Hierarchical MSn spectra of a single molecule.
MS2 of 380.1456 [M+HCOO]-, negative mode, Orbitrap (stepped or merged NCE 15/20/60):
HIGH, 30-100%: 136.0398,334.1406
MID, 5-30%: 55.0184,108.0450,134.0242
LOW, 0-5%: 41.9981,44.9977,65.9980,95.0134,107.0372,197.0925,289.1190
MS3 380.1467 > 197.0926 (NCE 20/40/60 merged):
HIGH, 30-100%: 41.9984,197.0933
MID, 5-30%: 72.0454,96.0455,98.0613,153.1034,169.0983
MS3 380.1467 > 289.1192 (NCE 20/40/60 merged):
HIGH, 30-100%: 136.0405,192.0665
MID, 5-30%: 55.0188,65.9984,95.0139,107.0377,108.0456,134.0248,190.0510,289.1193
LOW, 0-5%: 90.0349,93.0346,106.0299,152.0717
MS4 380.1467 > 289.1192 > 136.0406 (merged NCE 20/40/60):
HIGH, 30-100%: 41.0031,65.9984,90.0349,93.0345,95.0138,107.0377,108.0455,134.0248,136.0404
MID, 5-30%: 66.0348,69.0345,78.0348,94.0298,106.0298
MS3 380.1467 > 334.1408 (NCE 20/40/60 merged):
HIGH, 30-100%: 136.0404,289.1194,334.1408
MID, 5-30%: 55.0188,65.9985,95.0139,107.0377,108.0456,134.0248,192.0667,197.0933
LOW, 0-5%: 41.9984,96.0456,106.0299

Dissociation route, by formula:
C17H22N3O7- -(C8H9NO4)-> C9H13N2O3-
C17H22N3O7- -(C2H5NO3)-> C15H17N2O4- -(C8H11NO2)-> C7H6NO2-
C17H22N3O7- -(CH2O2)-> C16H20N3O5-
Question: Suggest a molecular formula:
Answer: C16H21N3O5
Question: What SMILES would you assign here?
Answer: CC(C(=O)Nc1ccc2c(c1)OCO2)N1CCCC(O)(C(N)=O)C1
